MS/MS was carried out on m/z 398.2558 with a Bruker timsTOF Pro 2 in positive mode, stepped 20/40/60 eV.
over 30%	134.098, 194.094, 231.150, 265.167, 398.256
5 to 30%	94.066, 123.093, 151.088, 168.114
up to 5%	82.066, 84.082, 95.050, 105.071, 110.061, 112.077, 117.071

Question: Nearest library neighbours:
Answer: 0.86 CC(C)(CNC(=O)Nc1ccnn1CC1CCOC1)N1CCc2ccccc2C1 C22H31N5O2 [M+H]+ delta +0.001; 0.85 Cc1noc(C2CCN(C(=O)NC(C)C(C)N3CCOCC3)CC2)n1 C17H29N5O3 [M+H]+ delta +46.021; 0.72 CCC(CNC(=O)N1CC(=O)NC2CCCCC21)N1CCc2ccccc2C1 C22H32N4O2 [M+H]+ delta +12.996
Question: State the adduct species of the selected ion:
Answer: [M+H]+
Question: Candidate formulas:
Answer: C22H31N5O2 (+1.9 ppm), C20H36N3O3P (-2.3 ppm), C17H31F4N5O (+5.2 ppm); 35 CHNOPSFCl formulas within 10 ppm
Question: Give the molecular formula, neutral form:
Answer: C22H31N5O2
Question: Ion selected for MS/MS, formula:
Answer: C22H32N5O2+
Question: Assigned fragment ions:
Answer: 265.167 C13H21N4O2+, 231.150 C14H19N2O+, 194.094 C9H12N3O2+, 168.114 C8H14N3O+, 134.098 C9H12N+
Question: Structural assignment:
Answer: Cc1noc(C2CCN(C(=O)NCC(C)(C)N3CCc4ccccc4C3)CC2)n1
